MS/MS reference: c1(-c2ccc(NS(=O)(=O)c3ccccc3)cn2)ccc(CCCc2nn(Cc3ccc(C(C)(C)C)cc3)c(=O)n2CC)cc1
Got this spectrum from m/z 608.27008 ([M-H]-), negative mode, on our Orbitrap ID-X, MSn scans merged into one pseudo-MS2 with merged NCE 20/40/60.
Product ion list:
- m/z:608.26830, int:100, assignment:C35H38N5O3S-
- m/z:335.08465, int:84, assignment:C19H15N2O2S-
- m/z:271.12320, int:47
- m/z:322.07686, int:19
- m/z:376.11107, int:18
- m/z:269.10758, int:16
- m/z:141.00146, int:16, assignment:C6H5O2S-
- m/z:63.96229, int:10, assignment:O2S-
- m/z:592.23706, int:9, assignment:C34H34N5O3S-
- m/z:468.27574, int:4, assignment:C29H34N5O-
- m/z:308.06157, int:3
- m/z:258.11519, int:3
